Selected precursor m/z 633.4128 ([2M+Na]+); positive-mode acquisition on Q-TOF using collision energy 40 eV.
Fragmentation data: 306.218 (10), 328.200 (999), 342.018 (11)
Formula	C17H27N3O2
